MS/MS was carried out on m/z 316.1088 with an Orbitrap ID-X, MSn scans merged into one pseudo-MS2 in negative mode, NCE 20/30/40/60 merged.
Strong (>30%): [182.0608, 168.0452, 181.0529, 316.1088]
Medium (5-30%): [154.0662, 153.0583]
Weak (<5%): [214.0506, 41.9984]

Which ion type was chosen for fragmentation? [M-H]-. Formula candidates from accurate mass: C16H19ClF3N (+0.8 ppm), C19H15N3O2 (-1.1 ppm), C12H12FN9O (+3.8 ppm); 27 CHNOPSFCl formulas within 5 ppm. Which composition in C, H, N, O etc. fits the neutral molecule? C19H15N3O2. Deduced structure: O=C(CN1C(=O)c2cccc3cccc1c23)NCc1cccnc1.
